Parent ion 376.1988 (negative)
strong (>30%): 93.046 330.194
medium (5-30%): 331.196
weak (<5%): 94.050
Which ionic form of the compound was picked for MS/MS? [M+HCOO]-. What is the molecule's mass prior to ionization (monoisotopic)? 331.2008. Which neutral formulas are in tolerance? C17H25N5O2 (-0.7 ppm), C9H27ClFN9O (-1.6 ppm), C12H28F3N5S (-3.5 ppm); 15 CHNOPSFCl formulas within 10 ppm. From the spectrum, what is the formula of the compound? C17H25N5O2. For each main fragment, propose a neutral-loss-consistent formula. 330.194 C17H24N5O2-, 93.046 C5H5N2-. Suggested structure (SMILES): O=C(NCCN1CCN(C(=O)C2CCC2)CC1)Nc1cccnc1. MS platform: Bruker timsTOF Pro 2. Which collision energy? 20/40/60 eV combined. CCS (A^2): 195.5.
